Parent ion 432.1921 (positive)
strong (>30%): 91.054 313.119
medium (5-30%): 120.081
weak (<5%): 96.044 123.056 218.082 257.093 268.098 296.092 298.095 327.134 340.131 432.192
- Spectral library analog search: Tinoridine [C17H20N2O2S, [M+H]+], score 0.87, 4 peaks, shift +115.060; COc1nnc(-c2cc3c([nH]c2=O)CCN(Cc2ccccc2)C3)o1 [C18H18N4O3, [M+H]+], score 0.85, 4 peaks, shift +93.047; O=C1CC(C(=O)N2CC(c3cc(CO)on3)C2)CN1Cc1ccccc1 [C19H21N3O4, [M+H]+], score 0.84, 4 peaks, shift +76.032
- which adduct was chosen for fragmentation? [M+H]+
- Give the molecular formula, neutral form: C25H25N3O4
- What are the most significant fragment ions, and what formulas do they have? 327.134 C18H19N2O4+; 313.119 C17H17N2O4+; 296.092 C17H14NO4+; 120.081 C8H10N+; 91.054 C7H7+
- Are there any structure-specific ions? 91.054 = benzyl/tropylium
- Identify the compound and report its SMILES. c12cc(C=Cc3nc4c(c(=O)[nH]3)CN(Cc3ccccc3)CC4)cc(OC)c1OCCO2
- Instrument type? Bruker timsTOF Pro 2
- Energy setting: 40 eV
- Collision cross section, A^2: 222.5
